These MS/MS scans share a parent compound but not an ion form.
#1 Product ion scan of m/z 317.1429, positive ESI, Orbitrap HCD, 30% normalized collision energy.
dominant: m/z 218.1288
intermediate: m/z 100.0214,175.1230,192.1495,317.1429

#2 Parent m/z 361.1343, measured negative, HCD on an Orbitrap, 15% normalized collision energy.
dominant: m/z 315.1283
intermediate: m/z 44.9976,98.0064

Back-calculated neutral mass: 316.1356 from 317.1429 as [M+H]+, 316.1361 from 361.1343 as [M+HCOO]-.
Chemical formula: C16H20N4OS. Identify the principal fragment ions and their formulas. from the [M+HCOO]- precursor, 315.1283 C16H19N4OS-, 98.0064 C4H4NS-. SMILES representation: O=C(NCC1CCN(c2ccccn2)CC1)Nc1cccs1.
